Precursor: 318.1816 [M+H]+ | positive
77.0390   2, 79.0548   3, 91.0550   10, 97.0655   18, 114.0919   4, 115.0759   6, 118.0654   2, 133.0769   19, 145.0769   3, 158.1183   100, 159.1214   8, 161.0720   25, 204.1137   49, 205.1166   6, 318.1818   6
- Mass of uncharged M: 317.1739
- Which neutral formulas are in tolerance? C9H25ClFN7O2 (+0.3 ppm), C17H23N3O3 (+1.2 ppm), C12H24ClN7O (+3.9 ppm), C17H23F4N (-7.4 ppm); 22 CHNOPSFCl formulas within 10 ppm
- Formula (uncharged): C17H23N3O3
- Main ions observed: 204.1137 C11H14N3O+, 161.0720 C9H9N2O+, 158.1183 C8H16NO2+, 133.0769 C8H9N2+, 115.0759 C6H11O2+, 114.0919 C6H12NO+, 97.0655 C6H9O+, 91.0550 C7H7+
- Propose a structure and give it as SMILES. Cc1cccc(-c2noc(CN(C)C3(CO)CCOCC3)n2)c1
- Identify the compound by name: {4-[methyl({[3-(3-methylphenyl)-1,2,4-oxadiazol-5-yl]methyl})amino]oxan-4-yl}methanol
- Which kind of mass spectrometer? Bruker timsTOF Pro 2
- Which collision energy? stepped 20/40/60 eV
- Collision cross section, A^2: 181.7
